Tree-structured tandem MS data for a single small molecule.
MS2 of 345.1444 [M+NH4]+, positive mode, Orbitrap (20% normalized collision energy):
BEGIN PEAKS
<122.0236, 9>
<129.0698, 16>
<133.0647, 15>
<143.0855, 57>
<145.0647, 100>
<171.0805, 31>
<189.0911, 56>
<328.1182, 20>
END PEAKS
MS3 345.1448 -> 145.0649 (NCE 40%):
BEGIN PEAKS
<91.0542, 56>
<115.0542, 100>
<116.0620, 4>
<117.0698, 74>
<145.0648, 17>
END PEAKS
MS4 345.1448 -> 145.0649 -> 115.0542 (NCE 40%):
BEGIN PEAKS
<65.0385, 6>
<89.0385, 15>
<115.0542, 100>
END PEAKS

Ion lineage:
C18H21N2O5+ -(C8H12N2O4)-> C10H9O+ -(CH2O)-> C9H7+
Empirical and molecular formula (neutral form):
C18H17NO5
Output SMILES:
O=C1OC(COc2ccccc2[N+](=O)[O-])CC1Cc1ccccc1
What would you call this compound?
3BDO
